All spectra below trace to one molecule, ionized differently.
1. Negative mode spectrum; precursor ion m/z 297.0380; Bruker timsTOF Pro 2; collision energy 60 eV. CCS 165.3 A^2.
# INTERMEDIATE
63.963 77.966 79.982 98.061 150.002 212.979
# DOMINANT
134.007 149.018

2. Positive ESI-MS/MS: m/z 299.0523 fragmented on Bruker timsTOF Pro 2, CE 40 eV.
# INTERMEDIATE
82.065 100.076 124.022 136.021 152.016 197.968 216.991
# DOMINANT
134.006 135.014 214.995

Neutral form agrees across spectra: 298.0453 from 297.0380 as [M-H]-; 298.0450 from 299.0523 as [M+H]+.
1. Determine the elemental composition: C12H14N2O3S2
2. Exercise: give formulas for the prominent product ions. from the [M-H]- precursor, 212.979 C7H5N2O2S2-; 134.007 C7H4NS-; 98.061 C5H8NO-; 79.982 H2NO2S-; 77.966 NO2S-
3. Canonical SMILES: O=S(=O)(NC1CCCC1O)c1cnc2ccsc2c1
